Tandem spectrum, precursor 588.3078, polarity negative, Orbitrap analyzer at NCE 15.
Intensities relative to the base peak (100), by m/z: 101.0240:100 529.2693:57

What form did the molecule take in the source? [M-H]-
Uncharged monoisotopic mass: 589.3152
Candidate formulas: C34H43N3O6 (-0.2 ppm), C30H47F3NO5P (+1.2 ppm), C34H43F4NO3 (-4.8 ppm); 151 CHNOPSFCl formulas within 5 ppm
Based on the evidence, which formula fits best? C34H43N3O6
Give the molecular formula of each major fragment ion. 529.2693 C32H37N2O5-
Which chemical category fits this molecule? Organoheterocyclic compounds > Indoles and derivatives > Indoles
Top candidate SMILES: CC(=O)NC1CC(=O)C23C(=O)NC(Cc4c[nH]c5ccccc45)C2C(C)=C(C)C(O)C3C=CCC(C)C=C(C)C(O)C1O
